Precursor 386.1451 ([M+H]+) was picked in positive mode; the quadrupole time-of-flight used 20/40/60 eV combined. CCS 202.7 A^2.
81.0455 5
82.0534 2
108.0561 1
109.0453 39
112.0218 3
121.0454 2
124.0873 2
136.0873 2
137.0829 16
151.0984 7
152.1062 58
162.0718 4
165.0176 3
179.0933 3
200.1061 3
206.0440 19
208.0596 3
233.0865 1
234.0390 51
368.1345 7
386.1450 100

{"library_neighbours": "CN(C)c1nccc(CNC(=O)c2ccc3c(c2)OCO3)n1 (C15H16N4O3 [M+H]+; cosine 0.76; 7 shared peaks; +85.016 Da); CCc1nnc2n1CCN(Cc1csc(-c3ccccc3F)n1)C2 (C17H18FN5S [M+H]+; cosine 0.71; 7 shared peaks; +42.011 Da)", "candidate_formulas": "C12H20N9O4P (+0.6 ppm), C19H20FN5OS (+1.5 ppm), C12H23F4NO8 (+4.8 ppm), C10H23ClF3N5O5 (+10.0 ppm); 105 CHNOPSFCl formulas within 10 ppm", "formula": "C19H20FN5OS", "fragments": "234.0390 C12H9FNOS+; 206.0440 C11H9FNS+; 109.0453 C7H6F+", "smiles": "Cc1nc(Cc2ccc(F)cc2)sc1C(=O)NCc1ccnc(N(C)C)n1", "name": "N-{[2-(dimethylamino)pyrimidin-4-yl]methyl}-2-[(4-fluorophenyl)methyl]-4-methyl-1,3-thiazole-5-carboxamide"}
